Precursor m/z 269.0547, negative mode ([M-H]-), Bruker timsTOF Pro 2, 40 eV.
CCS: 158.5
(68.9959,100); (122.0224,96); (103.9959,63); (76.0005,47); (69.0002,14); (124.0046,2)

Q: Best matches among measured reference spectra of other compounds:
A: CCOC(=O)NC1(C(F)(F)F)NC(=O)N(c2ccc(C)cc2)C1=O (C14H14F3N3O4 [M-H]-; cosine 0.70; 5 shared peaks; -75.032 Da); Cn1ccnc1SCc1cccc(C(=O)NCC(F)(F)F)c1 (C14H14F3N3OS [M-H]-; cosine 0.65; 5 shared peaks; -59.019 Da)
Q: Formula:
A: C12H9F3N2O2
Q: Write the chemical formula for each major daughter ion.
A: 103.9959 C3F2NO-; 76.0005 C2F2N-; 68.9959 CF3-
Q: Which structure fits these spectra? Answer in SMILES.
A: O=C(NCC(F)(F)F)c1cc(-c2ccccc2)no1
